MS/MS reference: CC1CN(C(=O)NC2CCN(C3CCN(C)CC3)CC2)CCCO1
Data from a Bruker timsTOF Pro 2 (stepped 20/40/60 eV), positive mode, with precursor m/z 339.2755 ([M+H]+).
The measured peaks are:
70.066|0.07 <C4H8N+>
96.081|0.02 <C6H10N+>
98.097|0.84 <C6H12N+>
224.176|0.44 <C12H22N3O+>
339.276|1.00 <C18H35N4O2+>
